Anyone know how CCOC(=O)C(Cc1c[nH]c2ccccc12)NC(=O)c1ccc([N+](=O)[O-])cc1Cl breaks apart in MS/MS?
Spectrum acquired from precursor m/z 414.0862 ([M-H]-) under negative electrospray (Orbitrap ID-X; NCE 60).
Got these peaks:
mass         int
41.998       0.23
45.993       0.03
81.993       0.06
98.995       0.56
116.050      0.08
117.021      0.06
146.023      0.06
147.019      1.00
155.985      0.06
165.029      0.08
176.021      0.03
194.995      0.13
